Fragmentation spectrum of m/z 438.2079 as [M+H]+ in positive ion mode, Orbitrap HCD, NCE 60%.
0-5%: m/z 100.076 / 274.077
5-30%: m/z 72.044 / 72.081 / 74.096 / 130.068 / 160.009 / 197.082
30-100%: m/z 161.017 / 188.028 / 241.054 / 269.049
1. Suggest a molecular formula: C22H27N7OS
2. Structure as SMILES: CCN(CC)C(=O)CSc1nc2ccccc2c2nc(CCn3nc(C)cc3C)nn12
